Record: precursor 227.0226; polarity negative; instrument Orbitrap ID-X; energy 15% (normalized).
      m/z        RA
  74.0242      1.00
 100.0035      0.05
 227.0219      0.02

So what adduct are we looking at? [M-H]-. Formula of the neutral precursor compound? C9H9ClN2O3. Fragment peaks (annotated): 100.0035 C3H2NO3-, 74.0242 C2H4NO2-. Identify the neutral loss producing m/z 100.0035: C6H6ClN. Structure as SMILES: O=C(O)CNC(=O)Nc1cccc(Cl)c1. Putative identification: 2-{[(3-chlorophenyl)carbamoyl]amino}acetic acid.
